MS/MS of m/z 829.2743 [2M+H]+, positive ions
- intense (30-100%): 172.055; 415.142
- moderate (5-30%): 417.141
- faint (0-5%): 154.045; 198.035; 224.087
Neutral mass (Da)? 414.1337. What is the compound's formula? C18H21F3N4O2S. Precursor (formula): C36H43F6N8O4S2+. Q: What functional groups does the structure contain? urea, benzene ring, trifluoromethyl. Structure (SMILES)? C(NC(=O)Nc1nnc(C2CCCO2)s1)C(C)(C)c1ccc(C(F)(F)F)cc1. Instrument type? Bruker timsTOF Pro 2. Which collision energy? stepped 20/40/60 eV. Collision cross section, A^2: 276.1.
